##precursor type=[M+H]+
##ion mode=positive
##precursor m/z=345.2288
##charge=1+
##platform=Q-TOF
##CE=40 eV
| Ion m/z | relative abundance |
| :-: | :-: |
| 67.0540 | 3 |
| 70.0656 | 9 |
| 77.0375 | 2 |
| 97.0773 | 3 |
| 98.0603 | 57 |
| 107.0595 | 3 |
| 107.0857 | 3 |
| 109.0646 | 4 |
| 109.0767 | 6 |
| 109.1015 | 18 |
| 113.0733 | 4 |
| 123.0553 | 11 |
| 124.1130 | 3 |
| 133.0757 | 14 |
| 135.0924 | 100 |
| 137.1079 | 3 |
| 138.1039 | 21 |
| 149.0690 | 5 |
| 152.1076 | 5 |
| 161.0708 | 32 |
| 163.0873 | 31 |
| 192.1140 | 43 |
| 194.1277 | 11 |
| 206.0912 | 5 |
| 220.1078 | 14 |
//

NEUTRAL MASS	344.2212
CANDIDATE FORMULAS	C19H28N4O2 (+0.9 ppm), C9H29FN10OS (-4.4 ppm), C17H27F3N4 (+8.0 ppm); 23 CHNOPSFCl formulas within 10 ppm
FORMULA	C19H28N4O2
FRAGMENTS	192.1140 C10H14N3O+, 163.0873 C9H11N2O+, 161.0708 C9H9N2O+, 138.1039 C7H12N3+, 135.0924 C8H11N2+, 133.0757 C8H9N2+, 109.1015 C8H13+, 98.0603 C5H8NO+
SMILES	Cc1c(C2C(C(=O)NCCC3=CCCCC3)CC(=O)N2C)cnn1C
